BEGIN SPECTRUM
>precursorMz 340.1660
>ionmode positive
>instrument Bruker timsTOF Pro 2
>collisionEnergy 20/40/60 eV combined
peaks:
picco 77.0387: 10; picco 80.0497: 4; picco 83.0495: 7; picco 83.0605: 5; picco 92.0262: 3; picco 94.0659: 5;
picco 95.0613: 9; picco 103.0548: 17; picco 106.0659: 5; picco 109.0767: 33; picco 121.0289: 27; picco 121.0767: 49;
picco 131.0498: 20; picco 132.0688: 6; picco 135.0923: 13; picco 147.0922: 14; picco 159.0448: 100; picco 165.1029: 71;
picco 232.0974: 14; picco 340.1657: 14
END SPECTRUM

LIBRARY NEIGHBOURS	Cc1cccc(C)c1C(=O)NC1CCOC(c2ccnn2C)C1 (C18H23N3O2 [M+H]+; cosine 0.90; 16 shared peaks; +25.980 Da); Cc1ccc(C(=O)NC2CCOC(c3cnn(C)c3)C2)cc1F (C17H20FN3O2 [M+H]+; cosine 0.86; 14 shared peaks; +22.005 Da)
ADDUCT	[M+H]+
FORMULA	C19H21N3O3
PRECURSOR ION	C19H22N3O3+
FRAGMENTS	165.1029 C9H13N2O+; 159.0448 C10H7O2+; 121.0767 C7H9N2+; 121.0289 C7H5O2+; 109.0767 C6H9N2+
GROUPS	amide, benzene ring, pyrazole, alkyne
SMILES	C#CCOc1ccc(C(=O)NC2CCOC(c3ccnn3C)C2)cc1
NAME	N-[2-(1-methyl-1H-pyrazol-5-yl)oxan-4-yl]-4-(prop-2-yn-1-yloxy)benzamide
